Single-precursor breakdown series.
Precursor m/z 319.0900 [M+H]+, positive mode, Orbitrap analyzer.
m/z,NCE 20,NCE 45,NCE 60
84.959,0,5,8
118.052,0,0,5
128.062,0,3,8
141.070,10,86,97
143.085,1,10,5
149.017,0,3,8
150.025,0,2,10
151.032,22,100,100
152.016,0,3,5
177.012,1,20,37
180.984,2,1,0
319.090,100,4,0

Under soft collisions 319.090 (C19H15N2OS+) leads; under hard collisions 151.032 (C7H7N2S+) leads.
Fragments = 177.012 C8H5N2OS+, 151.032 C7H7N2S+, 141.070 C11H9+
Formula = C19H14N2OS
Smiles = O=C(Cc1cccc2ccccc12)Nc1ccc2scnc2c1
